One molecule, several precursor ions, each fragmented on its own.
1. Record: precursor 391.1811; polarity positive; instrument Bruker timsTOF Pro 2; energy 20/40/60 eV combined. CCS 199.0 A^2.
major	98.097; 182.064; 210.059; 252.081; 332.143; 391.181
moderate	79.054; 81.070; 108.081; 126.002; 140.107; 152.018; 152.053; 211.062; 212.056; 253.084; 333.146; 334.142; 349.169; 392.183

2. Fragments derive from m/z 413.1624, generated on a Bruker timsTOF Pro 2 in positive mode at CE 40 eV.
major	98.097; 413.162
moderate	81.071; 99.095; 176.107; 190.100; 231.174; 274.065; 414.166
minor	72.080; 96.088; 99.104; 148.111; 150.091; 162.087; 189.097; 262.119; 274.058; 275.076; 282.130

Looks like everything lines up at 390.1738 from 391.1811 as [M+H]+, 390.1732 from 413.1624 as [M+Na]+ neutral.
Formula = C19H26N4O3S
Fragments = from the [M+Na]+ precursor, 274.065 C13H12N3O2S+, 98.097 C6H12N+, 81.071 C6H9+, 72.080 C4H10N+
Smiles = C1(c2nc(C)c(-c3nc(C4(NC(C)=O)CCCCC4)no3)s2)CCCOC1
